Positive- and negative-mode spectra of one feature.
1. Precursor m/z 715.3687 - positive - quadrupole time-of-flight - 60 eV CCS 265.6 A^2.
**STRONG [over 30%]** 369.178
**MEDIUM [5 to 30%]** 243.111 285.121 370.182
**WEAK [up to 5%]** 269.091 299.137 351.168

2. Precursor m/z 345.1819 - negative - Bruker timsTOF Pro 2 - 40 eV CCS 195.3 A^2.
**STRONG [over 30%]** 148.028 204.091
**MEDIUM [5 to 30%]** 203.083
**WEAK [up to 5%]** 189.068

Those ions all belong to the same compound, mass 346.1897 from 715.3687 as [2M+Na]+, 346.1892 from 345.1819 as [M-H]-.
{"formula": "C19H26N2O4", "fragments": "from the [M-H]- precursor, 204.091 C11H12N2O2-; 203.083 C11H11N2O2-", "smiles": "CN1C(=O)C(C)(C)COc2ccc(NC(=O)CC3(O)CCCC3)cc21"}
